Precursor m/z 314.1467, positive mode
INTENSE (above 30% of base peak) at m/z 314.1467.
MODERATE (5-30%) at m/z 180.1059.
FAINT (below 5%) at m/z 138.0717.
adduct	[M+H]+
formula	C18H17F2N3
smiles	N#Cc1ccc(CN2CCN(c3ccccc3F)CC2)c(F)c1
name	3-fluoro-4-{[4-(2-fluorophenyl)piperazin-1-yl]methyl}benzonitrile
instrument	Orbitrap ID-X
collision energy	NCE 15
